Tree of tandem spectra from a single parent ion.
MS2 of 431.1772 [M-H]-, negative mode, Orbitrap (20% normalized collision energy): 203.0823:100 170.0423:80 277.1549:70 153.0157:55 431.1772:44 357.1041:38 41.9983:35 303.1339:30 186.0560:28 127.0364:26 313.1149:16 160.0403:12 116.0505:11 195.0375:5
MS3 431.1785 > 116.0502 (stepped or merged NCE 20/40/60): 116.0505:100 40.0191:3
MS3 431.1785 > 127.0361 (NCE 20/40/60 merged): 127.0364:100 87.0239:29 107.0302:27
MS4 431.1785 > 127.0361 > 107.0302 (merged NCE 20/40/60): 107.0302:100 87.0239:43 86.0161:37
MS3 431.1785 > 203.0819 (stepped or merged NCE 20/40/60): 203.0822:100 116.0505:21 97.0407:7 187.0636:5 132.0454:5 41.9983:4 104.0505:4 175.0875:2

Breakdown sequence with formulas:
C23H25F2N2O4- -(C15H19F2NO4)-> C8H6N-
C23H25F2N2O4- -(C16H20N2O4)-> C7H5F2- -(FH)-> C7H4F-
C23H25F2N2O4- -(C12H14F2O2)-> C11H11N2O2-
1. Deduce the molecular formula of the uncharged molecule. C23H26F2N2O4
2. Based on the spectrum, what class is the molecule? Carboxylic acids and derivatives / Amino acids, peptides, and analogues
3. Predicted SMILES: CC(NC(=O)Cc1cc(F)cc(F)c1)C(=O)NC(C(=O)OC(C)(C)C)c1ccccc1
4. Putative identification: dapt
